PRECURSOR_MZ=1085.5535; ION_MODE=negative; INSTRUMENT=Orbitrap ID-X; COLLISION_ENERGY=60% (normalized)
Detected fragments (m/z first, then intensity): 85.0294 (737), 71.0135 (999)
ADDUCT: [M-H]-
FORMULA: C54H86O22
FRAGMENTS: 85.0294 C4H5O2-, 71.0135 C3H3O2-
GROUPS: carboxylic acid, ester, alcohol, glycoside
SMILES: CC(=O)OC1C(O)COC(OC2C(C)OC(OC3C(OC4C(OC5CCC6(C)C(CCC7(C)C6CC=C6C8CC(C)(C)CCC8(C(=O)O)CCC67C)C5(C)CO)OC(CO)C(O)C4O)OCC(O)C3O)C(O)C2O)C1O
